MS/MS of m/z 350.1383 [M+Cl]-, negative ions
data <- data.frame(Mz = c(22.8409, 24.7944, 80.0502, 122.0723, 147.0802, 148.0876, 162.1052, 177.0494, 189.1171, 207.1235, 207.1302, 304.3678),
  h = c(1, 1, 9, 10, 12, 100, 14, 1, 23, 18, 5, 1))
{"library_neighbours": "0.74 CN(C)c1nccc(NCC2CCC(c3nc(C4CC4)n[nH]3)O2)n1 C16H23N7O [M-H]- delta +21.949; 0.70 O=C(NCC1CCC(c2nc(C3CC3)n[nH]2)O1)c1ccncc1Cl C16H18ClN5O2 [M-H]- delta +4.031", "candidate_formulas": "C16H21N5O2 (-2.0 ppm), C11H24F3N5S (-4.9 ppm), C14H20F3N5 (+5.8 ppm); 22 CHNOPSFCl formulas within 10 ppm", "formula": "C16H21N5O2", "smiles": "C1(CNC(=O)c2[nH]ccc2C)CCC(c2nc(C3CC3)n[nH]2)O1", "name": "N-{[(2R,5S)-5-(3-cyclopropyl-1H-1,2,4-triazol-5-yl)oxolan-2-yl]methyl}-3-methyl-1H-pyrrole-2-carboxamide", "instrument": "Bruker timsTOF Pro 2", "collision_energy": "60 eV", "ccs": "262.6"}
